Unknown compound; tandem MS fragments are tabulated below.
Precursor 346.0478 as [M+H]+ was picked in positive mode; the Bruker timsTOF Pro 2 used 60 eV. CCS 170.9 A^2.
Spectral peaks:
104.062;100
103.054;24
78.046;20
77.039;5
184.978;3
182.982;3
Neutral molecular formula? C14H20BrNO2S
Functional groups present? secondary amine; benzene ring; aryl bromide
SMILES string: CC(NCC1(CS(C)(=O)=O)CC1)c1ccc(Br)cc1
